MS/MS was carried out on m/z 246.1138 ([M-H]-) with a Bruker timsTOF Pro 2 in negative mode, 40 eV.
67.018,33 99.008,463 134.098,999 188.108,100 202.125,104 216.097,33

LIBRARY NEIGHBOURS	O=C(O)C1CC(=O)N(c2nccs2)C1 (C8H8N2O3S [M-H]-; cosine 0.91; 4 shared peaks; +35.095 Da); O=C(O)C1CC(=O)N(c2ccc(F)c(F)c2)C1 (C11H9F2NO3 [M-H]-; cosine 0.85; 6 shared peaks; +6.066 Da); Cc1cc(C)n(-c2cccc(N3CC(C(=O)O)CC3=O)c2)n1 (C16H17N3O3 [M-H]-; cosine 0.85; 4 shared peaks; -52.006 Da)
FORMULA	C14H17NO3
PRECURSOR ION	C14H16NO3-
RDBE	7
SMILES	CCCc1ccc(N2CC(C(=O)O)CC2=O)cc1
